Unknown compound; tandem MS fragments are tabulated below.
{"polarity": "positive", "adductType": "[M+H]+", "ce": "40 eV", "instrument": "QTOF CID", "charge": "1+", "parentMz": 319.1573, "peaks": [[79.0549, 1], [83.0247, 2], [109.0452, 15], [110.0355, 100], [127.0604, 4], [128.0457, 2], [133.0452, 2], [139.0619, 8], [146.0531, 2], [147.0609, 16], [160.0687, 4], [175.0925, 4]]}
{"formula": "C16H19FN4O2", "smiles": "C1CN(C(=O)c2ncn(C)n2)CCC1(O)Cc1cccc(F)c1"}
